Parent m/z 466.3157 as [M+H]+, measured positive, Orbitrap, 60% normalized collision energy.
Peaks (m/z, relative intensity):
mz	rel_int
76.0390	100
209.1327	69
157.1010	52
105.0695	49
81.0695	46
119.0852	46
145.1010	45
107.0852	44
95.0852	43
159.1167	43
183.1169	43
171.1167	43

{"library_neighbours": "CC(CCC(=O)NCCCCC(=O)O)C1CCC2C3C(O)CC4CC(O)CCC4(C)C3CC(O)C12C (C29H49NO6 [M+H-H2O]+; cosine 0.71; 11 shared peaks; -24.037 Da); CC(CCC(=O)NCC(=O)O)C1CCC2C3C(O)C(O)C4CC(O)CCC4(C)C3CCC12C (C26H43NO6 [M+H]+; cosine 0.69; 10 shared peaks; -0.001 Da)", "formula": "C26H43NO6", "fragments": "157.1010 C12H13+, 145.1010 C11H13+, 119.0852 C9H11+, 107.0852 C8H11+, 105.0695 C8H9+, 95.0852 C7H11+, 81.0695 C6H9+, 76.0390 C2H6NO2+", "np_class": "Terpenoids / Steroids / Cholane steroids", "smiles": "CC(CCC(=O)NCC(=O)O)C1CCC2C3C(O)CC4CC(O)CCC4(C)C3CC(O)C12C", "name": "Glycocholic acid", "main_genus": "Homo"}
